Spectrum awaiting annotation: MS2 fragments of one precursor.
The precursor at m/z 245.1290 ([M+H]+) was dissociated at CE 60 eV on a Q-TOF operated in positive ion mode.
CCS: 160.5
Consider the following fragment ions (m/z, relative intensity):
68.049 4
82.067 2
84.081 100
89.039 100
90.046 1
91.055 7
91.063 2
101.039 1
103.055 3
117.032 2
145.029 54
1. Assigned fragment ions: 145.029 C9H5O2+, 91.055 C7H7+, 89.039 C7H5+, 84.081 C5H10N+, 68.049 C4H6N+
2. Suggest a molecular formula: C14H16N2O2
3. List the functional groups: amide, secondary amine, benzene ring, piperidine, furan
4. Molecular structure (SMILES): O=C(NC1CCCNC1)c1cc2ccccc2o1
5. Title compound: N-(piperidin-3-yl)-1-benzofuran-2-carboxamide
